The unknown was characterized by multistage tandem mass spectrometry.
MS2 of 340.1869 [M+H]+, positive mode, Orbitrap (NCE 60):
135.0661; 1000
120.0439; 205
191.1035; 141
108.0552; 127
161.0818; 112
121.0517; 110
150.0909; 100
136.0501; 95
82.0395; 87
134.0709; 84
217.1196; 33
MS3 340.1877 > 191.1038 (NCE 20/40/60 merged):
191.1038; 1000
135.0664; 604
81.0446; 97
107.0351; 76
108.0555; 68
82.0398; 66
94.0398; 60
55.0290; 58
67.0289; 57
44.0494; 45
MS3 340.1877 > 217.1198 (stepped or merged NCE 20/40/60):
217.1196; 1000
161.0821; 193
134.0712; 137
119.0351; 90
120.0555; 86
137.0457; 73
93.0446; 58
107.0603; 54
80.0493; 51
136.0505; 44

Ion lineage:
C17H22N7O+ -(C9H11NO)-> C8H11N6+
C17H22N7O+ -(C7H9NO)-> C10H13N6+
Which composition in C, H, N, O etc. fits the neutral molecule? C17H21N7O
Inferred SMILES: CCn1nnc2c(N3CCN(c4ccccc4OC)CC3)ncnc21
